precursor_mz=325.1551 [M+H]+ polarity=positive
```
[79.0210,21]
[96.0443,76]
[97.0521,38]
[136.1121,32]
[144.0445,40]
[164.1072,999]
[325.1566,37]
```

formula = C19H20N2O3
class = Indolecarboxylic acids and derivatives
smiles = O=C(OC1CC2CC3CC(C1)N2CC3=O)c1c[nH]c2ccccc12
name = dolasetron
instrument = Orbitrap ID-X
collision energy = 45% (normalized)
